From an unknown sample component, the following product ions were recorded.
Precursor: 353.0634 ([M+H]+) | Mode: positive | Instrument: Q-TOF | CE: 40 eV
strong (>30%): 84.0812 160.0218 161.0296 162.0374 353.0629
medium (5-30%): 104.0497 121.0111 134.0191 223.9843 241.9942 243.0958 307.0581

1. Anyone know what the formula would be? C15H16N2O4S2
2. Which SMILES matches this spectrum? O=C(O)C1CCCCN1S(=O)(=O)c1csc(-c2ccccc2)n1
